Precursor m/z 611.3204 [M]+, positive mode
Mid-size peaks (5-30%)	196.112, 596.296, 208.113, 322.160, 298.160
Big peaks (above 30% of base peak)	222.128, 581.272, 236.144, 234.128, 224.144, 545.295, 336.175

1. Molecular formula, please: C42H44ClN2+
2. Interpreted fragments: 581.272 C40H38ClN2+; 236.144 C17H18N+; 234.128 C17H16N+; 224.144 C16H18N+; 222.128 C16H16N+
3. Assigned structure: CCN1C(=CC=C2CCCC(C=CC3=[N+](CC)c4ccc5ccccc5c4C3(C)C)=C2Cl)C(C)(C)c2c1ccc1ccccc21
4. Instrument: Orbitrap ID-X
5. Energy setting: NCE 45
